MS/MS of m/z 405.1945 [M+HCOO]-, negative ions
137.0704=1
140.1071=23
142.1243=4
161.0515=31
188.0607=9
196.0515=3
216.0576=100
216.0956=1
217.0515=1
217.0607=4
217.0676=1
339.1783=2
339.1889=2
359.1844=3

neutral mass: 360.1962
formula: C19H25FN4O2
fragments: 216.0576 C11H7FN3O-, 161.0515 C9H6FN2-, 142.1243 C8H16NO-, 140.1071 C8H14NO-
smiles: CCCC1(CO)CCN(C(=O)NCc2ccc(-n3ccnc3)c(F)c2)C1
instrument: Bruker timsTOF Pro 2
collision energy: 40 eV
ccs: 202.8
